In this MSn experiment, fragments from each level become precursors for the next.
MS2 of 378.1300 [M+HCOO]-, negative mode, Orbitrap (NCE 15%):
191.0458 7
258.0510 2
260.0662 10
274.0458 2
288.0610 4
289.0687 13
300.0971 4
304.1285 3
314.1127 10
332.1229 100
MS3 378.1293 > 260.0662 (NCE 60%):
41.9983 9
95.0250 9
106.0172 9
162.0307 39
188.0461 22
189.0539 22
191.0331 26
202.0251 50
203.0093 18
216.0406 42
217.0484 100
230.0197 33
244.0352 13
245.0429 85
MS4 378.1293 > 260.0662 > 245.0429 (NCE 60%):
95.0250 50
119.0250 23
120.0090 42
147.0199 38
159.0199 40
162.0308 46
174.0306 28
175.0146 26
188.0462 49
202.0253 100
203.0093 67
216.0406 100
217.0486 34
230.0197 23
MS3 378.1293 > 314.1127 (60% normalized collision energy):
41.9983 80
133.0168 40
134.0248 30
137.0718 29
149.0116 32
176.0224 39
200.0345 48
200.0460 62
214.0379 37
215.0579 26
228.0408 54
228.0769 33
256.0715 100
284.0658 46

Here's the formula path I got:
C17H20N3O7- -(C5H10O3)-> C12H10N3O4- -(CH3)-> C11H7N3O4-
C17H20N3O7- -(CH4O3)-> C16H16N3O4-
Formula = C16H19N3O5
Class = Diazines / Pyrimidines and pyrimidine derivatives
Smiles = COC1=Cc2c(nc3n(c2=O)C(C)C(=O)NC3(O)C(C)C)OC=C1
